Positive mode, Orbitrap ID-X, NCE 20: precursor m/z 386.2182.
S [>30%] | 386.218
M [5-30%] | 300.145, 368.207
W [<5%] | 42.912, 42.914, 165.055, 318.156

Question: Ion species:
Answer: [M+H]+
Question: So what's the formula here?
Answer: C20H27N5O3
Question: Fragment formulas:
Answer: 368.207 C20H26N5O2+, 300.145 C15H18N5O2+
Question: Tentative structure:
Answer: Cc1cn2c3c(=O)n(CC(=O)C(C)(C)C)c(=O)n(C)c3nc2n1C1CCCC1
